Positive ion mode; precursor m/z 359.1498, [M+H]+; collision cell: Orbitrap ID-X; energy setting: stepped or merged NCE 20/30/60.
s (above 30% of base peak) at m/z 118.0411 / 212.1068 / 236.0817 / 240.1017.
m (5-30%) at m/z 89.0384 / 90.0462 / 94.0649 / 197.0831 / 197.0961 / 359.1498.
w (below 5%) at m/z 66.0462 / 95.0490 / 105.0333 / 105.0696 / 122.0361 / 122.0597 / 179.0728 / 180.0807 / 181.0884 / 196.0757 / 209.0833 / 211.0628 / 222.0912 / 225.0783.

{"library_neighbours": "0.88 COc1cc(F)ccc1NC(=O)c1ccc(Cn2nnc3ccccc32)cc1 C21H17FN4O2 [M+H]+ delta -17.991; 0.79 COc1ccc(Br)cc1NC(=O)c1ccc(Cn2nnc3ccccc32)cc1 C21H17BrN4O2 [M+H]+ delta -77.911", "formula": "C21H18N4O2", "smiles": "COc1ccccc1NC(=O)c1ccc(Cn2nnc3ccccc32)cc1", "name": "4-(1H-1,2,3-benzotriazol-1-ylmethyl)-N-(2-methoxyphenyl)benzamide"}
